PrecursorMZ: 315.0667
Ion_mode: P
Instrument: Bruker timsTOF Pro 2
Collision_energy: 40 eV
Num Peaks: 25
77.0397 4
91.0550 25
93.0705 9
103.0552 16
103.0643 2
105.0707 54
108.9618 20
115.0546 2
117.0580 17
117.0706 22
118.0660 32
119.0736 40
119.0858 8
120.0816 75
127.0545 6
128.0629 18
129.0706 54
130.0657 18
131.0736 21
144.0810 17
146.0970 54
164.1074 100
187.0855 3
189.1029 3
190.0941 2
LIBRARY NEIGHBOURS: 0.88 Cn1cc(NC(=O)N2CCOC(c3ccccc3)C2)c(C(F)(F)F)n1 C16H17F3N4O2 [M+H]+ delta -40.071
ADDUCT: [M+H]+
FORMULA: C14H16Cl2N2O2
RDBE: 7
NAME: N-(3,3-dichloroprop-2-en-1-yl)-2-phenylmorpholine-4-carboxamide
SMILES: c1ccccc1C1CN(C(=O)NCC=C(Cl)Cl)CCO1
